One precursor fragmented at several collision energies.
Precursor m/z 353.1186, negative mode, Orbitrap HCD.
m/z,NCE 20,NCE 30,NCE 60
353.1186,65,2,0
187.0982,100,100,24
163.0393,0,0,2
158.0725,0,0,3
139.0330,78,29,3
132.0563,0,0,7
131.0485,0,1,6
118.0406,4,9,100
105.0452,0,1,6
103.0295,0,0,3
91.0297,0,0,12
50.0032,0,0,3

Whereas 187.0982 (C10H11N4-) is the most intense fragment under gentle conditions, 118.0406 (C6H4N3-) prevails under harsh ones.
Q: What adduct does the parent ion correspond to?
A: [M-H]-
Q: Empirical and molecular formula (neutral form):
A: C17H18N6OS
Q: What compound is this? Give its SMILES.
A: n1c(C2CC2)csc1NC(=O)N1CCN(c2ccc(C#N)cn2)CC1
